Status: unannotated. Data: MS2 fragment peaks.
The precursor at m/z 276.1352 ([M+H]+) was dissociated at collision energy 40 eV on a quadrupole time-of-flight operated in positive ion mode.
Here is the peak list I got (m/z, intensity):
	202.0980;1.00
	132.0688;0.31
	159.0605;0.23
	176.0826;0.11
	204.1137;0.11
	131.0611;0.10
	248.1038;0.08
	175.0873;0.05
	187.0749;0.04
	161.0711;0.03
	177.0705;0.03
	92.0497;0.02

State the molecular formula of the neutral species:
C14H17N3O3
Substructure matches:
ester, amide, benzene ring, imidazole
In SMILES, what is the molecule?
CCOC(=O)C(C)NC(=O)c1ccc2c(c1)ncn2C
